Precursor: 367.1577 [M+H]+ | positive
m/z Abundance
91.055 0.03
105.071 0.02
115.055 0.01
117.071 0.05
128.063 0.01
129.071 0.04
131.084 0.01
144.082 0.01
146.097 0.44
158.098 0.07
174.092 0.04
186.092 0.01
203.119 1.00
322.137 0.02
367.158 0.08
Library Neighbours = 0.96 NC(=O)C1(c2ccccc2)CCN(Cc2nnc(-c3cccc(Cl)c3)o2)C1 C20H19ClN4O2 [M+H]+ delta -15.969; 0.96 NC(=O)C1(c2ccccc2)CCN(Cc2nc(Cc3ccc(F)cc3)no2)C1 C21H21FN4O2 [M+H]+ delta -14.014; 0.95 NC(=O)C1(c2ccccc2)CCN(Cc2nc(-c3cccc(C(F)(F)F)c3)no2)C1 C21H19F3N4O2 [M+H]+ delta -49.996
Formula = C20H19FN4O2
Smiles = NC(=O)C1(c2ccccc2)CCN(Cc2nnc(-c3cccc(F)c3)o2)C1
Instrument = Bruker timsTOF Pro 2
Collision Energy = 20/40/60 eV combined
